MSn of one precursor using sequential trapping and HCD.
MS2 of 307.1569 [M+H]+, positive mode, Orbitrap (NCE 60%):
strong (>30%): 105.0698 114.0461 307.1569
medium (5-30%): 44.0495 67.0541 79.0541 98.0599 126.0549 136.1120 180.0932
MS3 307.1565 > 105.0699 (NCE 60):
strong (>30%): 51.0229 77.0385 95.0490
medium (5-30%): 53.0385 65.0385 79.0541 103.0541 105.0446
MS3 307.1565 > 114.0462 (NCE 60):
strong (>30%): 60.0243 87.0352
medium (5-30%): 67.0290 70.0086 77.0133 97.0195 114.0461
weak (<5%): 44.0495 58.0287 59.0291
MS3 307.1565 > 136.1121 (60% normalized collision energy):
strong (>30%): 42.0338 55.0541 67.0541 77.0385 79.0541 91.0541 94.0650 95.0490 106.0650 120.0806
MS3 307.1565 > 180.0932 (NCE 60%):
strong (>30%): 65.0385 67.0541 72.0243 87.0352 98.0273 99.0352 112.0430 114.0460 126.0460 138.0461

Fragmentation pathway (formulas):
C15H20FN4O2+ -(C7H11FN4O2)-> C8H9+
C15H20FN4O2+ -(C11H15NO2)-> C4H5FN3+
C15H20FN4O2+ -(C6H6FN3O2)-> C9H14N+
C15H20FN4O2+ -(C6H9NO2)-> C9H11FN3+
Molecular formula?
C15H19FN4O2
Propose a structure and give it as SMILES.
CN1CC2(CC3CCC(C2)N3c2ncncc2F)OCC1=O
Annotated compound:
8-(5-fluoropyrimidin-4-yl)-4'-methyl-8-azaspiro[bicyclo[3.2.1]octane-3,2'-morpholin]-5'-one
